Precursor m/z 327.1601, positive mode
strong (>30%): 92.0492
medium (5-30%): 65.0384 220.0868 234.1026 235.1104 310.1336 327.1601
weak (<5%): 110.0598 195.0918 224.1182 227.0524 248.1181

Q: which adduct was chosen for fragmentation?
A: [M+H]+
Q: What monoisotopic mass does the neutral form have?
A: 326.1531
Q: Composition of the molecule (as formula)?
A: C21H18N4
Q: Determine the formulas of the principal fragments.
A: 310.1336 C21H16N3+, 235.1104 C15H13N3+, 234.1026 C15H12N3+, 220.0868 C14H10N3+, 92.0492 C6H6N+
Q: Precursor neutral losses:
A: H3N (ammonia) to 310.1336
Q: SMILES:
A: n1c(NCc2cccnc2)nc(-c2ccccc2)c2cc(C)ccc12
Q: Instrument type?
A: Orbitrap ID-X
Q: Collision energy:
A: NCE 45%
